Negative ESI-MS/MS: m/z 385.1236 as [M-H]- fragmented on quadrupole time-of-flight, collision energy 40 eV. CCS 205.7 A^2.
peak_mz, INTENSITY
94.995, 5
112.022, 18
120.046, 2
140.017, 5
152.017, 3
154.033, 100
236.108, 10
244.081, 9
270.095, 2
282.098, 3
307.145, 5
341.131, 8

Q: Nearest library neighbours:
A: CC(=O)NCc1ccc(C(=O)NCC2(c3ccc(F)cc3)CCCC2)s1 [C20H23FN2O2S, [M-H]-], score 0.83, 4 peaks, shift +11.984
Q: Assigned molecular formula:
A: C20H22N2O4S
Q: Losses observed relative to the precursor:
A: CO2 (carbon dioxide) to 341.131
Q: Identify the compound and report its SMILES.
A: c1cccc(C2(C(=O)O)CCN(C(=O)c3ccc(CNC(C)=O)s3)CC2)c1
